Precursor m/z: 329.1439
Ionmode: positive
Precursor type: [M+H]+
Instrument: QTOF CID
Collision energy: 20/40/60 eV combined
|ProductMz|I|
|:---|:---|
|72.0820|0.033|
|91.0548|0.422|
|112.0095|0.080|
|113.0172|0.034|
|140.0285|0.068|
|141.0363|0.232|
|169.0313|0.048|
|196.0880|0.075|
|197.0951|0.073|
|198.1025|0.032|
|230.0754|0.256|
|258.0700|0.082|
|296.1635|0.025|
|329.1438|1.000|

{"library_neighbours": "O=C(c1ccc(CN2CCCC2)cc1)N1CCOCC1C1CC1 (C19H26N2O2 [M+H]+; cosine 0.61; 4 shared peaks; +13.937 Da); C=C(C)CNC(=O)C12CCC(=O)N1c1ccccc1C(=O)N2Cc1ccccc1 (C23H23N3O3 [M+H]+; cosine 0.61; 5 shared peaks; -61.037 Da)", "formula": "C17H20N4OS", "precursor_ion": "C17H21N4OS+", "smiles": "O=C(CNc1cncc(SCc2ccccc2)n1)N1CCCC1"}
